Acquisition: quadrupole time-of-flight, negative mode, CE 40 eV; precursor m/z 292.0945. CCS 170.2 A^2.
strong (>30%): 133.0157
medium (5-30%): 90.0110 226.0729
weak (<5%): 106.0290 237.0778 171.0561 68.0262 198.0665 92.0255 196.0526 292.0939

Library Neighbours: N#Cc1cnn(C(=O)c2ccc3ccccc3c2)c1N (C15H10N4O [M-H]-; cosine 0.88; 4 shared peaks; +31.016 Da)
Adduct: [M-H]-
Neutral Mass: 293.1025
Candidate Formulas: C13H21ClFNOS (+0.5 ppm), C14H11N7O (-2.5 ppm), C11H17F2N3O2S (+2.8 ppm), C8H16ClN7O3 (+5.0 ppm); 32 CHNOPSFCl formulas within 10 ppm
Formula: C14H11N7O
Rdbe: 13
Smiles: N#Cc1cnn(C(=O)c2ccc(Cn3cncn3)cc2)c1N
Name: 5-amino-1-{4-[(1H-1,2,4-triazol-1-yl)methyl]benzoyl}-1H-pyrazole-4-carbonitrile
